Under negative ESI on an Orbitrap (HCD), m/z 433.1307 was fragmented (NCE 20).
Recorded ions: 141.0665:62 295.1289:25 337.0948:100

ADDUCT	[M+Cl]-
NEUTRAL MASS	398.1608
CANDIDATE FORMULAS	C10H20F6N8O2 (-0.1 ppm), C19H27ClN2O5 (+1.1 ppm), C21H26F3O2P (-2.4 ppm), C15H25F3N4O3S (+3.4 ppm); 59 CHNOPSFCl formulas within 5 ppm
FORMULA	C19H27ClN2O5
CLASS	Peptidomimetics / Hybrid peptides
SMILES	COC(=O)CC(NC(=O)C(NC(=O)OC(C)C)C(C)C)c1ccc(Cl)cc1
NAME	(S,S)-Valifenalate
